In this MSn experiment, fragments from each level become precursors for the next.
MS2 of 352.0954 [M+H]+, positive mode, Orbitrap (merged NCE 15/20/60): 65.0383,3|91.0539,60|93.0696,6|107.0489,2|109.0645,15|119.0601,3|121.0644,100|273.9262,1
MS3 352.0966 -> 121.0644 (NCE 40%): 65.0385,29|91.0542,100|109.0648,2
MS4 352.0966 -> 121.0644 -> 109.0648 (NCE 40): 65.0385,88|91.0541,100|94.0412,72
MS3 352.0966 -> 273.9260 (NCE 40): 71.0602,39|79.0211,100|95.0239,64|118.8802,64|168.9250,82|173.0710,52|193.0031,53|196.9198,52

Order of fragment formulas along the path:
C15H18N3O5S+ -(C7H9N3O4S)-> C8H9O+ -(C)-> C7H9O+
Formula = C15H17N3O5S
Smiles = COc1ccccc1CN(C1CC1)S(=O)(=O)c1[nH]ncc1C(=O)O
